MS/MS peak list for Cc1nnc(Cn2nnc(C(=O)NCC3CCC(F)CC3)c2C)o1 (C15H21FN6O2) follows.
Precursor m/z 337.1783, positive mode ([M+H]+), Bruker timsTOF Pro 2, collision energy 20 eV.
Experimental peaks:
m/z & Relative & label \\
95.086 & 23 & C7H11+ \\
109.040 & 57 & C5H5N2O+ \\
140.082 & 27 &  \\
150.066 & 7 & C7H8N3O+ \\
154.062 & 21 &  \\
166.061 & 23 &  \\
168.078 & 7 &  \\
178.061 & 20 &  \\
223.094 & 10 & C8H11N6O2+ \\
235.094 & 20 & C9H11N6O2+ \\
248.141 & 100 &  \\
268.146 & 88 &  \\
289.166 & 31 &  \\
309.173 & 32 &  \\
317.173 & 72 & C15H21N6O2+ \\
337.179 & 17 & C15H22FN6O2+ \\
